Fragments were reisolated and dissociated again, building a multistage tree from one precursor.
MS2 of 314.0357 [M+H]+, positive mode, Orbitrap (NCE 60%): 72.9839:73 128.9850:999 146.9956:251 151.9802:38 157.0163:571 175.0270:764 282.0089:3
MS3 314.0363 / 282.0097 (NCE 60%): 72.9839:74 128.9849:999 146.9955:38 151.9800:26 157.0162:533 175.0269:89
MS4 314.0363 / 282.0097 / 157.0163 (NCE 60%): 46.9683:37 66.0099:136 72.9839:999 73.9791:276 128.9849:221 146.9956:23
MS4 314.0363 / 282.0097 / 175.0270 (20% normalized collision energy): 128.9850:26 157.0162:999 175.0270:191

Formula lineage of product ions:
C12H13ClN3O3S+, minus CH4O gives C11H9ClN3O2S+, minus C5H3NOS gives C6H6ClN2O+
1. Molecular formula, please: C12H12ClN3O3S
2. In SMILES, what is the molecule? Clc1cn(CC)nc1C(=O)Nc1ccsc1C(=O)OC
